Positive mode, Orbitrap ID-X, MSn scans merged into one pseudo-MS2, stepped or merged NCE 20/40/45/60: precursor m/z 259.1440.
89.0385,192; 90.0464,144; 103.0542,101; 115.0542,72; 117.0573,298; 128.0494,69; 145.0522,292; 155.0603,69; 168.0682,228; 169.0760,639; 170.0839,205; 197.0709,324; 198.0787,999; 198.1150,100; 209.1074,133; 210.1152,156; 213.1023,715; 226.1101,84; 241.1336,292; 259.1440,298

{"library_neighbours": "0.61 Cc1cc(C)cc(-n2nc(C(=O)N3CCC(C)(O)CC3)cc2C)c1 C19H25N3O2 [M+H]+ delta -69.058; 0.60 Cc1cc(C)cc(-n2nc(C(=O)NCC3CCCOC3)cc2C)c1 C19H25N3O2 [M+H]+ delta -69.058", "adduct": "[M+H]+", "formula": "C15H18N2O2", "groups": "alcohol, methoxy, benzene ring, pyridine, piperidine", "smiles": "COc1cccc2c(N3CCCC(O)C3)nccc12"}
